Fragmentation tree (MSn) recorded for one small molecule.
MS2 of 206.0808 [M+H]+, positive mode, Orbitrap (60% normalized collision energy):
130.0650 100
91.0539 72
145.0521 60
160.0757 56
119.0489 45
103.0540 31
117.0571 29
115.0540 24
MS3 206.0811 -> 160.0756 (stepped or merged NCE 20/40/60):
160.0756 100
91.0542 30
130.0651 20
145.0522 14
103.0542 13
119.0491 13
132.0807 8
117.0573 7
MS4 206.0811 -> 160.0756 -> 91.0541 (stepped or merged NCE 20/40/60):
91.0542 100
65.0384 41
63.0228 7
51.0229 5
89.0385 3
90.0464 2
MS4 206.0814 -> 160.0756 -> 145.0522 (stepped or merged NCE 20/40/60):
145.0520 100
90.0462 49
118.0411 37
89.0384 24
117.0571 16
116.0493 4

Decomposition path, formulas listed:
C11H12NO3+ -(CH2O2)-> C10H10NO+ -(C3H3NO)-> C7H7+
C11H12NO3+ -(CH2O2)-> C10H10NO+ -(CH3)-> C9H7NO+
Formula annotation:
C11H11NO3
Which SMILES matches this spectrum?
O=C(O)CN1CCc2ccccc2C1=O
